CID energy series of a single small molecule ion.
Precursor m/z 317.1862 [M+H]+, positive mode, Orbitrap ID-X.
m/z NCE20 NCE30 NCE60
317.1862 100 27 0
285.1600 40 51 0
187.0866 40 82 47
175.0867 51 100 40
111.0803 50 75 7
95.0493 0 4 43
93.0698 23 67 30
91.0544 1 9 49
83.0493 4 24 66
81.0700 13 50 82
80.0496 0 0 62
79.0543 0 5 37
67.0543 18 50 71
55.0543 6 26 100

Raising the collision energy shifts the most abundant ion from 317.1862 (C18H25N2O3+) to 55.0543 (C4H7+).
fragments	285.1600 C17H21N2O2+, 187.0866 C11H11N2O+, 175.0867 C10H11N2O+, 111.0803 C7H11O+, 95.0493 C6H7O+, 93.0698 C7H9+, 91.0544 C7H7+, 83.0493 C5H7O+
formula	C18H24N2O3
smiles	COCC(Nc1ccc2nc(C3CC3)oc2c1)C1CCOCC1
